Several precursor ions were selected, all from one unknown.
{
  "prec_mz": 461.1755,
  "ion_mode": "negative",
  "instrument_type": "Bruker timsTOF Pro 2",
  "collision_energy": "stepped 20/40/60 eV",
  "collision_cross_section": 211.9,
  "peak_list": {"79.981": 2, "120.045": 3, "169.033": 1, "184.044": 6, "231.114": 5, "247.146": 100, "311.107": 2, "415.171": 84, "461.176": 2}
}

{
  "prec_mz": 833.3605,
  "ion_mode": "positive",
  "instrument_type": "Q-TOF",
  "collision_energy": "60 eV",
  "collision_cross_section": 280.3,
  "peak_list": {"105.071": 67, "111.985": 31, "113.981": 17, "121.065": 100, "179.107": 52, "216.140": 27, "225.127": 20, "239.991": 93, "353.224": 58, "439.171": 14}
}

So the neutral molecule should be 416.1773 from 461.1755 as [M+HCOO]-, 416.1766 from 833.3605 as [2M+H]+.
Q: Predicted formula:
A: C22H28N2O4S
Q: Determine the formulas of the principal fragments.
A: from the [2M+H]+ precursor, 121.065 C8H9O+, 105.071 C8H9+
Q: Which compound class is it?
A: Piperidines
Q: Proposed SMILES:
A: COc1ccc(CNC(=O)C2CCN(S(=O)(=O)Cc3ccccc3C)CC2)cc1
Q: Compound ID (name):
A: N-(4-methoxybenzyl)-1-[(2-methylbenzyl)sulfonyl]piperidine-4-carboxamide
